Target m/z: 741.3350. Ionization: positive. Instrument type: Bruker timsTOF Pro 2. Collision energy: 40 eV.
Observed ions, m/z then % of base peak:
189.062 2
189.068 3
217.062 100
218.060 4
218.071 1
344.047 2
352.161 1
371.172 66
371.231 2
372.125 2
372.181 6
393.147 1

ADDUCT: [2M+H]+
FORMULA: C19H22N4O4
FRAGMENTS: 217.062 C11H9N2O3+
GROUPS: amide, methoxy, benzene ring, piperazine, pyrimidine
SMILES: COc1ccc2c(=O)n(CC(=O)N3CCN(C(=O)C4CC4)CC3)cnc2c1
